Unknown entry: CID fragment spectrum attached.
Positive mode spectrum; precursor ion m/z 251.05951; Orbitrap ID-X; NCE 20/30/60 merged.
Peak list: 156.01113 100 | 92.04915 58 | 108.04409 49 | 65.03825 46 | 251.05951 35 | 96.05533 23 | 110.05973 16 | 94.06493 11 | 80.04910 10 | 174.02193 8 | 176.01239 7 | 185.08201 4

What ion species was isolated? [M+H]+
What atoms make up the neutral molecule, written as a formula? C10H10N4O2S
Suggested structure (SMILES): Nc1ccc(S(=O)(=O)Nc2ncccn2)cc1
Name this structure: sulfadiazine
